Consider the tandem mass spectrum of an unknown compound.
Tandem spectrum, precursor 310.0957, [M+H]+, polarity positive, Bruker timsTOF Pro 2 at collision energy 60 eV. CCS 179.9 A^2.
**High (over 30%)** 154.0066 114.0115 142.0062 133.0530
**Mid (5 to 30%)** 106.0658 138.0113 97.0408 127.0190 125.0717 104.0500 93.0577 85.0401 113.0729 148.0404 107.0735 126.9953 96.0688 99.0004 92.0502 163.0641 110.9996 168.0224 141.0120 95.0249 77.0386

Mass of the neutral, [M+H]+ basis: 310.0957 - 1.0073 = 309.0884 Da
Mass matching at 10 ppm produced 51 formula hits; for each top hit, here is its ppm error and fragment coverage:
C14H16ClN3O3 +1.3 ppm, 100%
C13H16N3O4P +1.9 ppm, 100%
C12H12FN5O4 +3.5 ppm, 100%
Both C14H16ClN3O3 and C13H16N3O4P annotate the same product ions, yet the formula is C14H16ClN3O3 (+1.3 ppm, RDBE 8).
Candidate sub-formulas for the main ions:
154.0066 C7H5ClNO+, loss of C7H12N2O2
142.0062 C6H5ClNO+, loss of C8H12N2O2
138.0113 C7H5ClN+, loss of C7H12N2O3
114.0115 C5H5ClN+, loss of C9H12N2O3
106.0658 C7H8N+, loss of C7H9ClN2O3
Fragment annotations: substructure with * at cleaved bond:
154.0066 *Nc1cc(Cl)ccc1OC
142.0062 *Nc1cc(Cl)ccc1O*
Verdict: CCn1cc(OCC(=O)Nc2cc(Cl)ccc2OC)cn1 (formula C14H16ClN3O3).
